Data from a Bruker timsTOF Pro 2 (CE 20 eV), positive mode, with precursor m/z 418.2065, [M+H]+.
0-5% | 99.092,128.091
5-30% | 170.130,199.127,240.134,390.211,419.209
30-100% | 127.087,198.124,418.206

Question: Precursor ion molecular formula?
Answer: C18H27F3N5O3+
Question: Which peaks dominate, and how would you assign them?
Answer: 390.211 C17H27F3N5O2+, 240.134 C11H18N3O3+, 170.130 C8H16N3O+, 127.087 C6H11N2O+
Question: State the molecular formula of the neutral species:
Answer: C18H26F3N5O3
Question: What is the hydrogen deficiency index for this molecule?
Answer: 7
Question: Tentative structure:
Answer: Cc1nn(CC(F)(F)F)c(C)c1C1COCCN1C(=O)CN1CCN(C)C(=O)C1
